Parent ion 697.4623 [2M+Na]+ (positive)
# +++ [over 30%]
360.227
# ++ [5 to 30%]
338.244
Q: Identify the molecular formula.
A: C18H31N3O3
Q: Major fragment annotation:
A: 360.227 C18H31N3NaO3+
Q: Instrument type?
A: Bruker timsTOF Pro 2
Q: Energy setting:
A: 20 eV
Q: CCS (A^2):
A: 263.3
